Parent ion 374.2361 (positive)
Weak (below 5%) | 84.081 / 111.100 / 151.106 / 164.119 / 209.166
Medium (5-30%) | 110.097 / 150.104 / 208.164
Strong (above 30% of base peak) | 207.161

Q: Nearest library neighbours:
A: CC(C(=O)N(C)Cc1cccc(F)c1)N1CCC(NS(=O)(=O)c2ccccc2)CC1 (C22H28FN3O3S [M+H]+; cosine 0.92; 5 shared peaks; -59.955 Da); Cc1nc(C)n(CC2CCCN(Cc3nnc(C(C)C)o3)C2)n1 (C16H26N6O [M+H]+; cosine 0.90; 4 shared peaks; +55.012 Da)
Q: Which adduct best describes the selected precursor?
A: [M+H]+
Q: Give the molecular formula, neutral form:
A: C20H28FN5O
Q: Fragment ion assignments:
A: 110.097 C7H12N+
Q: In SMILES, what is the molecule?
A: CCc1nc(C2CCN(C(C)C(=O)N(C)Cc3cccc(F)c3)CC2)n[nH]1
Q: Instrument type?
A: Bruker timsTOF Pro 2
Q: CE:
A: 40 eV
Q: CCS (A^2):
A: 190.7
